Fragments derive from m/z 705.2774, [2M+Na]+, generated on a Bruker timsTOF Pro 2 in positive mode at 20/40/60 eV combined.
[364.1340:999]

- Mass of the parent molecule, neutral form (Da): 341.1439
- what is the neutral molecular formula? C17H21F2NO4
